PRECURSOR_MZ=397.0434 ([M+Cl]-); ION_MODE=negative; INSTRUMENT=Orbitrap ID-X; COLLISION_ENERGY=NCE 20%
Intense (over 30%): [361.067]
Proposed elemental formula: C17H13ClF2N4O
Annotated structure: [nH]1nc(-c2ccc(Cl)cc2)nc1CCNC(=O)c1cc(F)cc(F)c1
